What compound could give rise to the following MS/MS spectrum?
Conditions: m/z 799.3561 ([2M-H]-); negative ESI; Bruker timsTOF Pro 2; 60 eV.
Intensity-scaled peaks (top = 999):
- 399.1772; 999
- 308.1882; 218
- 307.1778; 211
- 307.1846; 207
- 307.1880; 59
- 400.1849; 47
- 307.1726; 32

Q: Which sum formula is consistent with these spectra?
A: C22H28N2O3S
Q: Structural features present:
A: amide; aniline nitrogen; sulfonamide; benzene ring
Q: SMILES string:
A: CC(C)c1cccc(C(C)C)c1NC(=O)c1ccc(N2CCCS2(=O)=O)cc1
